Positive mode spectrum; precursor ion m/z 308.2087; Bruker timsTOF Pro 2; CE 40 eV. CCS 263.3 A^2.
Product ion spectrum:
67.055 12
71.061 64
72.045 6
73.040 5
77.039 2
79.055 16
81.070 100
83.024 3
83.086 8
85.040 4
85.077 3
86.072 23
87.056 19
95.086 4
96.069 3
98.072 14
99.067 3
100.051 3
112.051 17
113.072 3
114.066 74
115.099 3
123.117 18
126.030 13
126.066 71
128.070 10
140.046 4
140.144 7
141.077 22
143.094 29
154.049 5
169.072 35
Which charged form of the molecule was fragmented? [M+H]+
Exact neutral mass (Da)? 307.2008
Assign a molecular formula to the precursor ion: C15H26N5O2+
Fragment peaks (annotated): 169.072 C6H9N4O2+; 126.066 C5H8N3O+; 114.066 C4H8N3O+; 81.070 C6H9+; 71.061 C3H7N2+
Deduce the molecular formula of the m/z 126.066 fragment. C5H8N3O+
Which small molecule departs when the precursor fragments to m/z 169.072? C9H17N
Top-ranked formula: C15H25N5O2
Calc. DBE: 6
What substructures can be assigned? aniline nitrogen; urea
Translate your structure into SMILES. CN(C)c1noc(CNC(=O)NC2CC2C2CCCCC2)n1
